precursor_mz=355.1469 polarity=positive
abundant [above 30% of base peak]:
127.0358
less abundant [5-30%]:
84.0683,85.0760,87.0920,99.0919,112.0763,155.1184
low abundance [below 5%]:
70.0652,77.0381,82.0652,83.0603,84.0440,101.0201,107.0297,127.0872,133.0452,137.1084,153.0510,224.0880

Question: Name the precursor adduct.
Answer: [M+H]+
Question: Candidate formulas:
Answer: C12H26N4O4S2 (+0.2 ppm), C17H20F2N2O4 (+1.4 ppm), C13H25ClFN4O2P (+2.4 ppm), C7H19ClF4N10 (-6.4 ppm), C19H27ClO2S (-6.8 ppm); 77 CHNOPSFCl formulas within 10 ppm
Question: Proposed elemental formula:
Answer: C17H20F2N2O4
Question: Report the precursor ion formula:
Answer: C17H21F2N2O4+
Question: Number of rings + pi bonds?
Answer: 8
Question: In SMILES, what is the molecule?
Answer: O=C(Cc1cc(F)ccc1F)N1CCN(C2(C(=O)O)CCOC2)CC1
Question: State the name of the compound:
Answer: 3-{4-[2-(2,5-difluorophenyl)acetyl]piperazin-1-yl}oxolane-3-carboxylic acid
Question: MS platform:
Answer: Bruker timsTOF Pro 2
Question: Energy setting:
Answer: 60 eV
Question: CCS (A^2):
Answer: 175.3
